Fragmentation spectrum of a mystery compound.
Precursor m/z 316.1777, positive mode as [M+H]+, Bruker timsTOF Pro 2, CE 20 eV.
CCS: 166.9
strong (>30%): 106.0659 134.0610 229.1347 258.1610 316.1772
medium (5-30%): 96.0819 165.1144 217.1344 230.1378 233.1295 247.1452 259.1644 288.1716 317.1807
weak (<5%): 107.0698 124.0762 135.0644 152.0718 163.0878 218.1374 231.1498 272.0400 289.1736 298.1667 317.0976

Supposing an [M+H]+ ion, M works out to 316.1777 - 1.0073 = 315.1704 Da.
24 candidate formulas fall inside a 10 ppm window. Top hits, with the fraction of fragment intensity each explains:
C13H22FN5O3 -0.8 ppm, 83%
C16H21N5O2 +2.9 ppm, 85%
C11H22ClN9 +5.6 ppm, 68%
Of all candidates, C16H21N5O2 explains the product ions best (+2.9 ppm, RDBE 9).
Candidate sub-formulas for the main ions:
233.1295 C13H17N2O2+, loss of C3H5N3
229.1347 C14H17N2O+, loss of C2H5N3O
217.1344 C13H17N2O+, loss of C3H5N3O
134.0610 C8H8NO+, loss of C8H14N4O
106.0659 C7H8N+, loss of C9H14N4O2
Compound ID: 1-(3-ethylpyridine-2-carbonyl)-3-[(1H-1,2,3-triazol-1-yl)methyl]piperidin-3-ol; molecular formula C16H21N5O2; SMILES CCc1cccnc1C(=O)N1CCCC(O)(Cn2ccnn2)C1
